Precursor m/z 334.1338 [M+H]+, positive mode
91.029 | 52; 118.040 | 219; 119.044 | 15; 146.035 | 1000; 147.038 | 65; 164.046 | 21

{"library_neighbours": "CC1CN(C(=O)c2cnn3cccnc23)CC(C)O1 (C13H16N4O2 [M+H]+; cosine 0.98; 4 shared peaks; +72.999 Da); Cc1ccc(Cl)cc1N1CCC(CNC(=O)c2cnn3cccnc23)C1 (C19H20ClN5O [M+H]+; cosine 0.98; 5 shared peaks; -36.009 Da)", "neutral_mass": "333.1259", "candidate_formulas": "C15H19N5O2S (+1.7 ppm), C14H24ClN3O2S (-3.8 ppm), C12H18ClF2N7 (-4.5 ppm); 56 CHNOPSFCl formulas within 10 ppm", "formula": "C15H19N5O2S", "groups": "amide, thioether, imidazole, pyrimidine", "smiles": "CC(C)(C)NC(=O)C1CSCN1C(=O)c1cn2cccnc2n1", "instrument": "Bruker timsTOF Pro 2", "collision_energy": "60 eV", "ccs": "177.1"}
